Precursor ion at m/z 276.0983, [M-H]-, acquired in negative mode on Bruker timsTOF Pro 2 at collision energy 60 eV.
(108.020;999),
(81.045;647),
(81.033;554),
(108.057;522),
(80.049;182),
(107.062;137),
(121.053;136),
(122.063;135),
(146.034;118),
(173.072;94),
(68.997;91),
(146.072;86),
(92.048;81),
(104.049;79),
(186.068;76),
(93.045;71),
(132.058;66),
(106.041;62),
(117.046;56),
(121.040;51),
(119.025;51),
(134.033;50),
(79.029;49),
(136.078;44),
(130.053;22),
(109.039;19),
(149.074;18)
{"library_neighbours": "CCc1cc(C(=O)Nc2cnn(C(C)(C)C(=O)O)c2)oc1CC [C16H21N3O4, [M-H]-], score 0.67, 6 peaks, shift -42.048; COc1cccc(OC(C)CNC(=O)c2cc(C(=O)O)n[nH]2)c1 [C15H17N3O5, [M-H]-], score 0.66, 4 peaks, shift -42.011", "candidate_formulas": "C13H15N3O4 (-2.5 ppm), C13H18ClF2NO (+3.9 ppm), C11H20FN3S2 (-9.7 ppm); 22 CHNOPSFCl formulas within 10 ppm", "formula": "C13H15N3O4", "precursor_ion": "C13H14N3O4-", "name": "2-methyl-2-[4-(5-methylfuran-3-amido)-1H-pyrazol-1-yl]propanoic acid", "smiles": "Cc1cc(C(=O)Nc2cnn(C(C)(C)C(=O)O)c2)co1"}
